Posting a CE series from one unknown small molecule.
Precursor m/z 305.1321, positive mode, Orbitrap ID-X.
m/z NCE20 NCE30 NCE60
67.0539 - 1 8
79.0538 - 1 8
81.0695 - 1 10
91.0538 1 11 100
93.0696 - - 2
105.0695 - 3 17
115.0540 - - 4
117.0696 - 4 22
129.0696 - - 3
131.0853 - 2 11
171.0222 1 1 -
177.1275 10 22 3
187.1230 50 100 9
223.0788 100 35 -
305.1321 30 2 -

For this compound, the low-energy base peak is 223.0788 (C12H15O2S+) and the high-energy base peak is 91.0538 (C7H7+).
PRECURSOR_TYPE:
[M+H]+
Elemental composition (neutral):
C16H20N2O2S
Structure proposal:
Cc1ccn(S(=O)(=O)c2ccc(C3CCCCC3)cc2)n1
